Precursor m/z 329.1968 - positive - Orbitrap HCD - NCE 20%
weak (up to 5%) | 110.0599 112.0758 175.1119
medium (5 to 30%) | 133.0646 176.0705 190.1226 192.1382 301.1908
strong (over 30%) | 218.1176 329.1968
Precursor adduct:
[M+H]+
Give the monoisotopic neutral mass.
328.1899
Formula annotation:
C18H24N4O2
Annotated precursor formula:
C18H25N4O2+
What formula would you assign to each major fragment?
218.1176 C13H16NO2+, 192.1382 C12H18NO+, 190.1226 C12H16NO+, 176.0705 C10H10NO2+, 133.0646 C9H9O+
Which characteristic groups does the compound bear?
amide, benzene ring
Translate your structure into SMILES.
CCCOc1ccc2c(c1)CCN(C(=O)Cc1cn(CC)nn1)C2
